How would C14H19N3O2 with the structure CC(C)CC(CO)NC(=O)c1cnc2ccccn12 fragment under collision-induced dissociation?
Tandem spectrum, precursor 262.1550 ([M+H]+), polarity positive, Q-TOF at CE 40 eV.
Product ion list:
(78.034 16),(118.053 7) C7H6N2+,(119.061 100) C7H7N2+,(145.041 4) C8H5N2O+,(161.072 2),(162.067 40) C8H8N3O+,(188.083 4) C10H10N3O+,(244.146 2) C14H18N3O+,(262.156 7) C14H20N3O2+
